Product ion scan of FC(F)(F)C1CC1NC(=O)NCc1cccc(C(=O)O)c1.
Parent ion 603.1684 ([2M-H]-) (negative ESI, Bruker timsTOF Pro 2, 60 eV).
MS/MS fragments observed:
M/Z: 84.0256 104.0318 126.0240 127.0317 132.0456 169.0772 176.0356 197.0718 217.0785 241.0623 261.0683
I: 9 18 15 22 55 12 100 18 8 33 21
ion: [C4H3FN-] [C4H4F2N-] [C5H3FN2O-] [C5H4FN2O-] [C8H6NO-] [C11H9N2-] [C9H6NO3-] [C12H9N2O-] [C12H10FN2O-] [C13H9N2O3-] [C13H10FN2O3-]
CCS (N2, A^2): 234.3
